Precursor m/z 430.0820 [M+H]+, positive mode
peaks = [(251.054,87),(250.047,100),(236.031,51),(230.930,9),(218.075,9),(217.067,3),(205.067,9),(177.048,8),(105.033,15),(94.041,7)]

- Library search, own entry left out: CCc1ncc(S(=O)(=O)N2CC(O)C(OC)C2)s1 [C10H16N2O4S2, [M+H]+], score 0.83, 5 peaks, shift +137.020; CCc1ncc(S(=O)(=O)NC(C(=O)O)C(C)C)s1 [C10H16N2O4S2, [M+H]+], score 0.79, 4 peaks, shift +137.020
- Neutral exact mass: 429.0752
- Give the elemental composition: C19H19N5OS3
- Main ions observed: 250.047 C11H12N3S2+, 236.031 C10H10N3S2+, 205.067 C10H11N3S+, 105.033 C7H5O+
- Telltale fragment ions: 105.033 = benzoyl
- What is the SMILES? CSc1nc(NNC(=S)NC(=O)c2ccccc2)c2c3c(sc2n1)CCCC3
- Instrument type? Orbitrap ID-X
- CE: NCE 60%
